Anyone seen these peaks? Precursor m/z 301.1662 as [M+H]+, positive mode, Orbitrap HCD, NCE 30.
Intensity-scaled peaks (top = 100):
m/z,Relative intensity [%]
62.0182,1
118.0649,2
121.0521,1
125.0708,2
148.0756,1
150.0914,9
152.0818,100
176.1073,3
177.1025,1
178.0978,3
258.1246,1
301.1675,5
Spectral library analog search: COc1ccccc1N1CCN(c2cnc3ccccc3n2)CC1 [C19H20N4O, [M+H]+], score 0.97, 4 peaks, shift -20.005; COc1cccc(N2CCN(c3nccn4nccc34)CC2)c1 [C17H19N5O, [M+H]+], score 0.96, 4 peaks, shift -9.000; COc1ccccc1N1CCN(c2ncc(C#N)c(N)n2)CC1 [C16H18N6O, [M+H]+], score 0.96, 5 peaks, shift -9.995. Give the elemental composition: C16H20N4O2. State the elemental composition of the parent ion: C16H21N4O2+. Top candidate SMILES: COc1ccccc1N1CCN(c2nccn(C)c2=O)CC1.
